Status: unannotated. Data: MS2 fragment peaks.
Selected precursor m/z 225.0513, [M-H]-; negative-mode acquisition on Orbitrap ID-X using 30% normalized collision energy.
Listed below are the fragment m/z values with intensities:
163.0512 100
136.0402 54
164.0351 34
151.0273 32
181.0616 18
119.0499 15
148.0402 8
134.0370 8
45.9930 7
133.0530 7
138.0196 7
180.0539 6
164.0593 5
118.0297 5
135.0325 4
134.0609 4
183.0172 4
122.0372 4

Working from [M-H]-: M = 225.0513 + 1.0073 = 226.0586 Da.
Formula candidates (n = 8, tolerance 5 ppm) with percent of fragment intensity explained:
C7H12F2N2O2S -0.8 ppm, 32%
C9H10N2O5 -1.7 ppm, 98%
C5H6F4N6 -1.9 ppm, 1%
C8H16FO2PS -3.0 ppm, 9%
C10H11FN2OS +4.3 ppm, 9%
C9H10N2O5 accounts for m/z 163.0512 as C8H7N2O2-, something the runner-up C7H12F2N2O2S cannot do.
C9H10N2O5 explains the most fragment signal, so it is taken as the formula (-1.7 ppm, 6 rings plus double bonds).
So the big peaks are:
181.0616 C8H9N2O3-, loss of carbon dioxide (CO2)
164.0351 C8H6NO3-, loss of CH3NO2
163.0512 C8H7N2O2-, loss of CH2O3
151.0273 C7H5NO3-, loss of C2H4NO2
136.0402 C7H6NO2-, loss of C2H3NO3
These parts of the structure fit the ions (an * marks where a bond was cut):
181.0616 *C(N)Cc1ccc(O)c([N+](=O)[O-])c1
164.0351 *C(*)Cc1ccc(O)c([N+](=O)[O-])c1
163.0512 *c1ccc(CC(*)N)cc1[N+](=O)[O-]
151.0273 *Cc1ccc(O)c([N+](=O)[O-])c1
State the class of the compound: Organic acids and derivatives > Carboxylic acids and derivatives > Amino acids, peptides, and analogues
Top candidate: 3-Nitro-L-tyrosine, C9H10N2O5, SMILES NC(Cc1ccc(O)c([N+](=O)[O-])c1)C(=O)O
